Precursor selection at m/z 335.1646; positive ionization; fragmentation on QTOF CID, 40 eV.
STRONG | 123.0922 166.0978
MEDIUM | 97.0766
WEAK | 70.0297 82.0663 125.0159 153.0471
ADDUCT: [M+H]+
NEUTRAL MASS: 334.1560
PRECURSOR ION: C17H24ClN4O+
FRAGMENTS: 166.0978 C8H12N3O+, 123.0922 C7H11N2+, 97.0766 C5H9N2+
FORMULA: C17H23ClN4O
NAME: 1-[2-(3-chlorophenyl)propan-2-yl]-3-[1-(1,3-dimethyl-1H-pyrazol-4-yl)ethyl]urea
SMILES: Cc1nn(C)cc1C(C)NC(=O)NC(C)(C)c1cccc(Cl)c1
